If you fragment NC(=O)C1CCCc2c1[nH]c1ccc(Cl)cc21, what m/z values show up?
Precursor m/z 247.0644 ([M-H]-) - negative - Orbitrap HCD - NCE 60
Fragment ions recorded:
HIGH, >30%	41.9981 [CNO-]
MID, 5-30%	176.0271 [C10H7ClN-]; 204.0584 [C12H11ClN-]
